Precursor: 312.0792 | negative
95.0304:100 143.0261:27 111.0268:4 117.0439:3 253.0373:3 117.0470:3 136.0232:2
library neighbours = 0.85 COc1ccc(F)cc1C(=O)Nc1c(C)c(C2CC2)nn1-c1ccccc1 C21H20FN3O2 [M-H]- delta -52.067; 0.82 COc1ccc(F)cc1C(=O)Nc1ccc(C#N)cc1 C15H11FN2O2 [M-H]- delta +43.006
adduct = [M-H]-
neutral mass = 313.0863
formula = C16H12FN3O3
precursor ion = C16H11FN3O3-
smiles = COc1ccc(F)cc1C(=O)Nc1cccc(-c2nnco2)c1
instrument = Bruker timsTOF Pro 2
collision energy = 60 eV
ccs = 173.0
